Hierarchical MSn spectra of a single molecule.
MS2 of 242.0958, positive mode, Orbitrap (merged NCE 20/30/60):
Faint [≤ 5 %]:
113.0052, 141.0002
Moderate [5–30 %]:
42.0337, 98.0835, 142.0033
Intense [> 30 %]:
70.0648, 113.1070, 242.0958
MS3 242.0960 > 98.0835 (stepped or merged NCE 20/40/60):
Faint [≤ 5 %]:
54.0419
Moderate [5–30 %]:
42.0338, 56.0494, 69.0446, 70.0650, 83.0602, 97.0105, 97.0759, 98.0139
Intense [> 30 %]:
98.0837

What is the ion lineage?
C10H16N3O2S+ -(C5H6NO2S)-> C5H10N2+
- What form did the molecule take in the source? [M+H]+
- Formula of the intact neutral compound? C10H15N3O2S
- Report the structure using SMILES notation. CN1CCN(Cc2nc(C(=O)O)cs2)CC1
